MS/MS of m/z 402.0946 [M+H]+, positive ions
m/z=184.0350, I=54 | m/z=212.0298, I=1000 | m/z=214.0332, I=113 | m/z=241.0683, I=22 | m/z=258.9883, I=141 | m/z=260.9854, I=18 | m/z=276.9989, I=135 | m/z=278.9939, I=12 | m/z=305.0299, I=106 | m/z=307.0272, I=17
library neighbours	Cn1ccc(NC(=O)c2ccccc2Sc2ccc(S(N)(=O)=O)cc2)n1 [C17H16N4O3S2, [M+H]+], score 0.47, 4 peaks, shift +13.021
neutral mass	401.0868
formula	C19H19N3O3S2
fragments	305.0299 C15H13O3S2+; 276.9989 C13H9O3S2+; 258.9883 C13H7O2S2+; 184.0350 C12H8S+
rdbe	12
smiles	O=S(=O)(CC)c1ccc(Sc2ccccc2C(=O)Nc2cnn(C)c2)cc1
instrument	Bruker timsTOF Pro 2
collision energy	40 eV
ccs	181.6
